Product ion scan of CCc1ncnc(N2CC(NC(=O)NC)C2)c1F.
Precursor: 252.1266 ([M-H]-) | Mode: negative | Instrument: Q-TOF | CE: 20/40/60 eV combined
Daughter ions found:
large, > 30 %: 140.062 [C6H7FN3-], 195.105 [C9H12FN4-]
medium, 5–30 %: 78.035, 119.061 [C7H7N2-], 180.080, 217.098 [C10H11N5O-], 252.127 [C11H15FN5O-]
small, ≤ 5 %: 118.040 [C6H4N3-], 120.059, 125.040, 222.089
